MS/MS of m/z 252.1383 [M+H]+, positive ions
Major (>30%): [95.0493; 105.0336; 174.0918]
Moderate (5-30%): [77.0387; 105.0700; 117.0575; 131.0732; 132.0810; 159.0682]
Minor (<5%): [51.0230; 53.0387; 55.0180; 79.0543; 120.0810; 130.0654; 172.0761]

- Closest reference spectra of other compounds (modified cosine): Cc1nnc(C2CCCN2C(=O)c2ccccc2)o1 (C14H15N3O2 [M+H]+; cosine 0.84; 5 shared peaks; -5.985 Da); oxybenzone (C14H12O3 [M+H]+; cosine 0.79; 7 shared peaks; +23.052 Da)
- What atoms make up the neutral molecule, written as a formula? C17H17NO
- Assign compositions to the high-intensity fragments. 174.0918 C11H12NO+, 105.0336 C7H5O+, 77.0387 C6H5+
- Can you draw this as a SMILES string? c1cc(C)cc(NC=CC(=O)c2ccccc2)c1C
- MS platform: Orbitrap ID-X
- CE: 60% (normalized)
